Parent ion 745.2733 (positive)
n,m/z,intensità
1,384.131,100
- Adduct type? [2M+Na]+
- Neutral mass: 361.1413
- Which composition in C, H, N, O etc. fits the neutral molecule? C16H19F4N3O2
- RDBE: 7
- Instrument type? Bruker timsTOF Pro 2
- Which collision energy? 20 eV
- CCS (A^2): 268.4
